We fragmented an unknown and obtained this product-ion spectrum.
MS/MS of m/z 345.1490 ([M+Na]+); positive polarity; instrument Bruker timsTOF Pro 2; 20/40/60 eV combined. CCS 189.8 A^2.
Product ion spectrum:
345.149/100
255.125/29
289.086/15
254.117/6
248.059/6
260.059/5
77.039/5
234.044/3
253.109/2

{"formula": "C16H20F2N4O", "smiles": "Cc1ccn2cc(C(=O)NC3CCN(CC(F)F)CC3)nc2c1"}
